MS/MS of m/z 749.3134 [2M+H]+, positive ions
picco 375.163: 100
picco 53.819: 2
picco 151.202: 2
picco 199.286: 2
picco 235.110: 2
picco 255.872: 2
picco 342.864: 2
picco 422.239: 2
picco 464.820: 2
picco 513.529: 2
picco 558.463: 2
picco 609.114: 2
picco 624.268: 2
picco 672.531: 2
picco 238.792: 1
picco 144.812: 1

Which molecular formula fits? C22H19FN4O. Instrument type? Bruker timsTOF Pro 2. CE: 20 eV.
